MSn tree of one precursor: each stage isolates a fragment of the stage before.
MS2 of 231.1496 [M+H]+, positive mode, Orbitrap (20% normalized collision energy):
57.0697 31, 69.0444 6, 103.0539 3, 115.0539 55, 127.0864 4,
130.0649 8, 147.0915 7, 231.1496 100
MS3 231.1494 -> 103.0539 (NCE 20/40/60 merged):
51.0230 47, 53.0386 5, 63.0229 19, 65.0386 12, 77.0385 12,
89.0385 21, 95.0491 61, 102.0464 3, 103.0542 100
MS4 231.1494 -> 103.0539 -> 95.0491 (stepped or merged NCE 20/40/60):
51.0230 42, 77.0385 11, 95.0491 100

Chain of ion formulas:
C14H19N2O+ -(C6H12N2O)-> C8H7+
Top-ranked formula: C14H18N2O
Elucidated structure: CC(C)(C)C(=O)N1N=CCC1c1ccccc1
